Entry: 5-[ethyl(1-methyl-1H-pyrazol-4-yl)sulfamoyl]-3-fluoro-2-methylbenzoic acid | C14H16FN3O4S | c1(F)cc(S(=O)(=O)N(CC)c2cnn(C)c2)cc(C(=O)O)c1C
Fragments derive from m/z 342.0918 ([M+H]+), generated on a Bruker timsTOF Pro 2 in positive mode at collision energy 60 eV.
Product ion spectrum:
strong (>30%): 110.072
medium (5-30%): 69.045 83.061 93.045 108.038 124.088
weak (<5%): 81.045 82.053 83.029 96.056 107.030 136.032
